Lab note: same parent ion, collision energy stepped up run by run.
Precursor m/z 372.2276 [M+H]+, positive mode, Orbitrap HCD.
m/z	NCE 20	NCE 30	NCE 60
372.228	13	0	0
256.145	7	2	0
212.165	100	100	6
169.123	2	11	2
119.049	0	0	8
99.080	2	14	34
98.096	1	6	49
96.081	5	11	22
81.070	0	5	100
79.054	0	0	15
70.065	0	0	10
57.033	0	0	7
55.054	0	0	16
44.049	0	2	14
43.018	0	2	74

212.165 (C12H22NO2+) dominates at low energy and 81.070 (C6H9+) at high energy.
Fragments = 212.165 C12H22NO2+; 169.123 C10H17O2+; 99.080 C6H11O+; 98.096 C6H12N+; 96.081 C6H10N+; 81.070 C6H9+; 79.054 C6H7+; 70.065 C4H8N+
Formula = C21H29N3O3
Smiles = Cc1ccc(-c2nnc(CN3CCC(OCC4CCCCO4)CC3)o2)cc1
